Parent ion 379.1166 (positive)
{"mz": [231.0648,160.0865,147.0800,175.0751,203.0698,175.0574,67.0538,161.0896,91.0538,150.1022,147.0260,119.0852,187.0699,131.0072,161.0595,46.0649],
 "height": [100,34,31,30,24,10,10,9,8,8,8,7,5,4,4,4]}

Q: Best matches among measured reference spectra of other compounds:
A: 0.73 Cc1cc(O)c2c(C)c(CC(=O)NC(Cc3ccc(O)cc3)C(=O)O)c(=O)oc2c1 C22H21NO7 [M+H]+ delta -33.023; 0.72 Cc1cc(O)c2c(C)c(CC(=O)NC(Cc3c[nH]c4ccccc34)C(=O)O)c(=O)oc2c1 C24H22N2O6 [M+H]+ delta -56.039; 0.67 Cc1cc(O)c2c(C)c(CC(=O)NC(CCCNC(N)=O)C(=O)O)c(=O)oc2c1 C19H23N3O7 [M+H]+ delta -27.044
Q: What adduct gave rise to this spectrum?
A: [M+H]+
Q: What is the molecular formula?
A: C22H18O6
Q: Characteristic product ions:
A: 91.0538 = benzyl/tropylium
Q: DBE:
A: 14
Q: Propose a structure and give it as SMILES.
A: Cc1cc2oc(=O)c(C)c(C)c2c2c1C(=O)CC(c1ccc3c(c1)OCO3)O2
Q: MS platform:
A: Orbitrap ID-X
Q: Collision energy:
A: 60% (normalized)
